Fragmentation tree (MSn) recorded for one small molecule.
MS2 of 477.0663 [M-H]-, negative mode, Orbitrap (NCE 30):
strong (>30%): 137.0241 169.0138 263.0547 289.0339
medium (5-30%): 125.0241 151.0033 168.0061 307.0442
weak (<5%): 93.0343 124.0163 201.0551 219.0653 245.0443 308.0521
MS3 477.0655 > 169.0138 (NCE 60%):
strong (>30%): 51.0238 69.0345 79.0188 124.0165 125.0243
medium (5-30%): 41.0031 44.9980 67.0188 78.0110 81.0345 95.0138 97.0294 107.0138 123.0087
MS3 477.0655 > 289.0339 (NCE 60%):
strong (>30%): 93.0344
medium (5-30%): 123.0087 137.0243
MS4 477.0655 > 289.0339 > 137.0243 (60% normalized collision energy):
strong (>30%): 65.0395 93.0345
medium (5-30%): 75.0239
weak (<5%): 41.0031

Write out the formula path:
C21H17O13- -(C14H12O8)-> C7H5O5-
C21H17O13- -(C7H8O6)-> C14H9O7- -(C7H4O4)-> C7H5O3-
Chemical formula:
C21H18O13
Which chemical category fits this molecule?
Benzene and substituted derivatives / Benzoic acids and derivatives
Any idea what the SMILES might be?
C1(C(=O)O)=CC(OC(=O)c2cc(O)c(O)c(O)c2)C(O)C(OC(=O)c2cc(O)c(O)c(O)c2)C1
Name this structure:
3,5-Di-O-galloylshikimic acid
